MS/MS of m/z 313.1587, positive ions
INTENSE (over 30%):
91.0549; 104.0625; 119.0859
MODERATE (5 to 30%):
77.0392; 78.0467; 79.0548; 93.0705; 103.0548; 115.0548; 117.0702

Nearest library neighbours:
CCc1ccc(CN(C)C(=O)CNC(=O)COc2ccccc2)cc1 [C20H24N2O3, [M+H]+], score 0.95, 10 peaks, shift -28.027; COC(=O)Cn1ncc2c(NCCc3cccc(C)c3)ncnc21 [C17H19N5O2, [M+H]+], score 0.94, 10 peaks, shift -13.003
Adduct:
[M+H]+
What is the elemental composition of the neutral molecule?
C15H24N2O3S
Annotate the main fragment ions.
119.0859 C9H11+; 117.0702 C9H9+; 104.0625 C8H8+; 103.0548 C8H7+; 91.0549 C7H7+; 79.0548 C6H7+; 78.0467 C6H6+; 77.0392 C6H5+
Assigned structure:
CCc1ccc(CS(=O)(=O)NCC2CN(C)CCO2)cc1
Instrument:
Bruker timsTOF Pro 2
CE:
60 eV
Collision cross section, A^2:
172.6
